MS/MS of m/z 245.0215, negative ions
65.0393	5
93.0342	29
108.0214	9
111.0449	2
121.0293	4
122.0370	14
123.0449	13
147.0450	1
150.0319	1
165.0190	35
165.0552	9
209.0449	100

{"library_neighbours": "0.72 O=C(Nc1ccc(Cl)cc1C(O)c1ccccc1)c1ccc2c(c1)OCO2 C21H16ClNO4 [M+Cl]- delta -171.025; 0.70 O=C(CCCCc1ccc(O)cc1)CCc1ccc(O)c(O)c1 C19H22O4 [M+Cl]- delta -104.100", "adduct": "[M+Cl]-", "formula": "C10H10O5", "neutral_losses": "ClH (hydrogen chloride) to 209.0449", "class": "Benzene and substituted derivatives / Benzoic acids and derivatives", "np_class": "Shikimates and Phenylpropanoids > Coumarins > Isocoumarins", "smiles": "c1(O)ccc(O)c2c1C(O)C(C)OC2=O", "reported_from": "Paraconiothyrium sporulosum", "instrument": "Orbitrap ID-X", "collision_energy": "NCE 15/20/60 merged"}
